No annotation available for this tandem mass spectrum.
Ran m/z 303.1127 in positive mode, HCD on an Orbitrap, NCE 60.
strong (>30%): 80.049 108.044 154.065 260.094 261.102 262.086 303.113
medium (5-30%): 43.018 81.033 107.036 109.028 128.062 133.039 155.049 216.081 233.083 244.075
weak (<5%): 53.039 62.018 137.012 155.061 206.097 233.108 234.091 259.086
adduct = [M+H]+
formula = C19H14N2O2
smiles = CC(=O)Nc1ccc2oc(-c3cccc4ccccc34)nc2c1
name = N-[2-(naphthalen-1-yl)-1,3-benzoxazol-5-yl]acetamide
